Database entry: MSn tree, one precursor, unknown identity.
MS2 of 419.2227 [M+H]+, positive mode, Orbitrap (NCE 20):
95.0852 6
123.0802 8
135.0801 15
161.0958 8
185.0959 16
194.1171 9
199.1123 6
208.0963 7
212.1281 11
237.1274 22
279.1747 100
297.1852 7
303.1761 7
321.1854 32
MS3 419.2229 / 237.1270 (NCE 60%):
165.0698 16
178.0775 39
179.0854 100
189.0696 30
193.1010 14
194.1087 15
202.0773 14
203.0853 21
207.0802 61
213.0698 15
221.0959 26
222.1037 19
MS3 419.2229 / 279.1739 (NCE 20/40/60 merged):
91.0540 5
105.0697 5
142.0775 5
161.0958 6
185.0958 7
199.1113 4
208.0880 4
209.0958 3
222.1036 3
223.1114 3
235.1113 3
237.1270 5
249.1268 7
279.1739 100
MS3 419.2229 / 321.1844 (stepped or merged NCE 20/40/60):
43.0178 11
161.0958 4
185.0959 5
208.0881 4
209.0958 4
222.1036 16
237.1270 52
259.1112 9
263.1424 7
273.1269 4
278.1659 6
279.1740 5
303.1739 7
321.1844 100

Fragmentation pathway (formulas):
C24H32FO5+, minus C7H15FO4 gives C17H17O+
C24H32FO5+, minus C2H7FO3 gives C22H25O2+
FORMULA	C24H31FO5
SMILES	CC(=O)OC1(C(C)=O)CCC2C3CC(C)C4=CC(=O)C=CC4(C)C3(F)C(O)CC21C
NAME	Fluorometholone acetate
